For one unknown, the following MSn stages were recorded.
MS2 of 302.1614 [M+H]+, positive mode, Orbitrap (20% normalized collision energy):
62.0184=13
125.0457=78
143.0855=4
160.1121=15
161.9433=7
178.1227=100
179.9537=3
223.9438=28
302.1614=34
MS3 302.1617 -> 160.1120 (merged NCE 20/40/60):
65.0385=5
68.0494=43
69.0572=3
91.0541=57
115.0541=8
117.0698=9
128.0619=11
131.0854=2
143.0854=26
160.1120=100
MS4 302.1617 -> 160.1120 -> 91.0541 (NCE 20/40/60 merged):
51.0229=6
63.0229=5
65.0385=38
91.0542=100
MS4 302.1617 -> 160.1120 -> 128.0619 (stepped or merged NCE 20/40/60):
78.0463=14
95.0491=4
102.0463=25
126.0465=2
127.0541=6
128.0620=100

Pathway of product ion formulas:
C15H20N5O2+ -(C4H6N4O2)-> C11H14N+ -(C4H7N)-> C7H7+
C15H20N5O2+ -(C4H6N4O2)-> C11H14N+ -(CH6N)-> C10H8+
State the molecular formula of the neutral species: C15H19N5O2. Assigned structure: Cn1nncc1NC(=O)N1CC(O)C(Cc2ccccc2)C1.
